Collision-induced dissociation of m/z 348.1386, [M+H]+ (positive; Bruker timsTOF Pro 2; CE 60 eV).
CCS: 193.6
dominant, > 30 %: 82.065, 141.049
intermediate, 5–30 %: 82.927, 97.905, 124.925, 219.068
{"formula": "C17H21N3O3S", "smiles": "CC(NC(=O)c1cccn1C)c1ccc(N2CCCS2(=O)=O)cc1"}
